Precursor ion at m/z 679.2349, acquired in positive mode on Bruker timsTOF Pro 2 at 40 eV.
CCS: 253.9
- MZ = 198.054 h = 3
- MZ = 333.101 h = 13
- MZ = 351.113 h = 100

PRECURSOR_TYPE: [2M+Na]+. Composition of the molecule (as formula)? C18H17FN2O3. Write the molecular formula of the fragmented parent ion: C36H34F2N4NaO6+. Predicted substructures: amide; phenol; benzene ring; aryl fluoride. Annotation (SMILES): O=C(NCC(=O)N1CCCc2cccc(O)c21)c1cccc(F)c1.
